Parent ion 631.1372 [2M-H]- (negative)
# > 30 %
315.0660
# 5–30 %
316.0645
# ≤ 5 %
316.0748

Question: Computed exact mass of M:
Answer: 316.0729
Question: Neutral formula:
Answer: C12H16N2O6S
Question: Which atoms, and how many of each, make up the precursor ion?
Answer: C24H31N4O12S2-
Question: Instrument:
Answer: Bruker timsTOF Pro 2
Question: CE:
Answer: 20 eV
Question: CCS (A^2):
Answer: 224.7
